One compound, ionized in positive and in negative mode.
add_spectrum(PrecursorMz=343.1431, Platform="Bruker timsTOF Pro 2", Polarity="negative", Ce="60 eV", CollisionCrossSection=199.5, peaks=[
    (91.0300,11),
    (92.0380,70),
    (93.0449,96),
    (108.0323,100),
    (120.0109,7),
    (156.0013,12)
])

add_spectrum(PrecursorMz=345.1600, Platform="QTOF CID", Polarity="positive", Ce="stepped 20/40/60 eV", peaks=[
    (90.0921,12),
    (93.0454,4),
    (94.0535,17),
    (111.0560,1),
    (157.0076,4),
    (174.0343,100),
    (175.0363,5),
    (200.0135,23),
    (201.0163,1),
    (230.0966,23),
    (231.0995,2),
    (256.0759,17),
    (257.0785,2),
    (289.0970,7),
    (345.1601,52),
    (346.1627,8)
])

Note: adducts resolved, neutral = 344.1504 from 343.1431 as [M-H]-, 344.1527 from 345.1600 as [M+H]+.
1. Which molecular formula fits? C14H24N4O4S
2. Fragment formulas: from the [M-H]- precursor, 156.0013 C5H4N2O2S-; 120.0109 C3H6NO2S-; 93.0449 C5H5N2-; 92.0380 C5H4N2-; 91.0300 C5H3N2-
3. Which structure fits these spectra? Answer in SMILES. CCC(CO)NC(=O)Nc1ccc(S(=O)(=O)NC(C)(C)C)cn1
4. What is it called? 1-[5-(tert-butylsulfamoyl)pyridin-2-yl]-3-(1-hydroxybutan-2-yl)urea
